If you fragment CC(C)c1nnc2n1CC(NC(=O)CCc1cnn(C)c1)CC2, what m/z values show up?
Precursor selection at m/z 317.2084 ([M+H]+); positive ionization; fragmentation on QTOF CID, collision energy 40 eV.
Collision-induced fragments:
68.0494 2 "C4H6N+"
85.0761 2
95.0607 55 "C5H7N2+"
97.0760 2 "C5H9N2+"
112.0875 5 "C5H10N3+"
122.0719 9 "C6H8N3+"
125.0953 3
126.1029 3 "C6H12N3+"
136.0875 5 "C7H10N3+"
137.0715 3 "C7H9N2O+"
138.1031 11 "C7H12N3+"
148.0878 2 "C8H10N3+"
149.0950 5
152.1191 5 "C8H14N3+"
164.1191 100 "C9H14N3+"
181.1457 17 "C9H17N4+"
182.1299 36 "C9H16N3O+"
317.2088 11 "C16H25N6O+"
